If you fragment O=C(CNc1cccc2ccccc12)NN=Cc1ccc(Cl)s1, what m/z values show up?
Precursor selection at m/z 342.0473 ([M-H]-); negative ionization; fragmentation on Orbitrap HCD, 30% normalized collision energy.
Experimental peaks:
41.9980   10
104.0375   2
123.0016   36
156.0811   9
164.0042   87
182.0603   4
199.0867   100
272.0820   2
306.0698   6
342.0464   5
